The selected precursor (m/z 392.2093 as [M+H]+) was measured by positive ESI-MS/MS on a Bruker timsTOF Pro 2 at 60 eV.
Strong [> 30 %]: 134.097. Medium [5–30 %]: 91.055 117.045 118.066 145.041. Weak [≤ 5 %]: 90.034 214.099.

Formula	C22H25N5O2
Name	1-[4-(1H-1,3-benzodiazole-5-carbonyl)piperazin-1-yl]-2-(dimethylamino)-2-phenylethan-1-one
Smiles	N1(C(=O)c2ccc3[nH]cnc3c2)CCN(C(=O)C(c2ccccc2)N(C)C)CC1
